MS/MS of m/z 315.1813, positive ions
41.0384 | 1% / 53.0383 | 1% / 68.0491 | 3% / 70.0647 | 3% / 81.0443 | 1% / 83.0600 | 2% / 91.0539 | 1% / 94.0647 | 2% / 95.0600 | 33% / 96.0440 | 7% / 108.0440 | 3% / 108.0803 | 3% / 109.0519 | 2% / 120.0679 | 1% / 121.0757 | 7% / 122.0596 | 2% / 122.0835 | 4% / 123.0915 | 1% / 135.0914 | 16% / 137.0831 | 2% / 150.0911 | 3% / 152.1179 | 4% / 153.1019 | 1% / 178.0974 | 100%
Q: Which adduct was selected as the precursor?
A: [M+H]+
Q: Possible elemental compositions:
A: C17H22N4O2 (-0.8 ppm), C14H26ClF3N2 (+1.2 ppm), C10H22N10S (-3.0 ppm); 16 CHNOPSFCl formulas within 5 ppm
Q: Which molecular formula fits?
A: C17H22N4O2
Q: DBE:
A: 9
Q: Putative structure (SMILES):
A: CCOc1ccc(NC(=O)N2CC(Cn3cc(C)cn3)C2)cc1
Q: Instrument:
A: Orbitrap ID-X
Q: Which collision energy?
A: 60% (normalized)
